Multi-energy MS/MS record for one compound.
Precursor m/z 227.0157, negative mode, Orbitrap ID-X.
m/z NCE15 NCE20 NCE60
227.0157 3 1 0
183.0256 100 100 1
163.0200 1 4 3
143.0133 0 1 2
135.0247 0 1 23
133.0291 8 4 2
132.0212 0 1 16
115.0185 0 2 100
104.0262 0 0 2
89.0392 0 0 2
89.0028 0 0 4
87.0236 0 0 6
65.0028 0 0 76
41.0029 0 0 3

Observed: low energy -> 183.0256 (C9H5F2O2-) base peak; high energy -> 115.0185 (C8H3O-) base peak.
{"adduct": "[M-H]-", "fragments": "183.0256 C9H5F2O2-; 135.0247 C8H4FO-; 132.0212 C8H4O2-; 115.0185 C8H3O-", "formula": "C10H6F2O4", "smiles": "O=C(O)c1cc2ccc(OC(F)F)cc2o1"}
